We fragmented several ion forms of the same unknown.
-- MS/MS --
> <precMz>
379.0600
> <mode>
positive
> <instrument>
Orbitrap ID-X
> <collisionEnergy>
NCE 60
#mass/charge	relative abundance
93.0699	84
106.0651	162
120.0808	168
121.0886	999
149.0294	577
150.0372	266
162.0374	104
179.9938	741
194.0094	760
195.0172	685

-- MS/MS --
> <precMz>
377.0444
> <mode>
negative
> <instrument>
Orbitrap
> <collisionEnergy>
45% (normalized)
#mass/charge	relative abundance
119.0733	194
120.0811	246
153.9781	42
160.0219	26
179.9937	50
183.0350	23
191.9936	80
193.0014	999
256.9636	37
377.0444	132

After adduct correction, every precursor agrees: 378.0527 from 379.0600 as [M+H]+; 378.0517 from 377.0444 as [M-H]-.
formula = C17H18N2O2S3
fragments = from the [M-H]- precursor, 193.0014 C9H7NS2-; 191.9936 C9H6NS2-; 179.9937 C8H6NS2-; 120.0811 C8H10N-; 119.0733 C8H9N-
smiles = Cc1cc(C)cc(NS(=O)(=O)c2cc(-c3nc(C)cs3)sc2C)c1
name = N-(3,5-dimethylphenyl)-2-methyl-5-(4-methyl-1,3-thiazol-2-yl)thiophene-3-sulfonamide
